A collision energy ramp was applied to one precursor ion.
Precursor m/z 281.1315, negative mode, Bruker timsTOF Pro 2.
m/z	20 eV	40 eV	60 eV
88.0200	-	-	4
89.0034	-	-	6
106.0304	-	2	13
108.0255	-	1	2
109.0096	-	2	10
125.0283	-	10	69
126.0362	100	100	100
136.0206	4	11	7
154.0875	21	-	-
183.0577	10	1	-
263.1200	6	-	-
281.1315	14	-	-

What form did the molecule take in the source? [M-H]-
Composition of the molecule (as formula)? C14H19FN2O3
Can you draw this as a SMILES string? C(=O)(CNC(=O)CCC(C)C)Nc1cc(F)ccc1O
Molecule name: N-{[(5-fluoro-2-hydroxyphenyl)carbamoyl]methyl}-4-methylpentanamide
